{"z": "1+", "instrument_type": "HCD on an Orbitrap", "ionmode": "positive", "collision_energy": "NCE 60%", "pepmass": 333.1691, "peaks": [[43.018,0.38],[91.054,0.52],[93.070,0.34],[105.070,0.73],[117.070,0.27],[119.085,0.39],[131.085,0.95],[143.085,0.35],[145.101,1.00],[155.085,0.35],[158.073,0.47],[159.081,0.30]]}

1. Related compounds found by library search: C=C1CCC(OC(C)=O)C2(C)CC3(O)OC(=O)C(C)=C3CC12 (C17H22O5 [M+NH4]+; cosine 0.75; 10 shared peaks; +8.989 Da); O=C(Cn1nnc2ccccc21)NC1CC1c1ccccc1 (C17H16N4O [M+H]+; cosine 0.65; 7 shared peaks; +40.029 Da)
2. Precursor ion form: [M+H]+
3. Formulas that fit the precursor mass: C14H25ClN4O3 (+0.9 ppm), C19H24O5 (-1.7 ppm), C10H26F2N6S2 (-3.1 ppm), C20H28S2 (-4.3 ppm); 21 CHNOPSFCl formulas within 5 ppm
4. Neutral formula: C19H24O5
